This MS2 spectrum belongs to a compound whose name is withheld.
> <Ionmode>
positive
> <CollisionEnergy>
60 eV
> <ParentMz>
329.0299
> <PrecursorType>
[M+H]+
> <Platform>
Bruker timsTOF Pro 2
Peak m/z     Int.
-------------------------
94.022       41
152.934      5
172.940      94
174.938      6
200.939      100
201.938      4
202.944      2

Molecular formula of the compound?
C13H14BrFN2O2
Report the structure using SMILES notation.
CC1CN(C(=O)c2cccc(Br)c2F)CC1C(N)=O
Can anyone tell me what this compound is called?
(3S,4S)-1-(3-bromo-2-fluorobenzoyl)-4-methylpyrrolidine-3-carboxamide
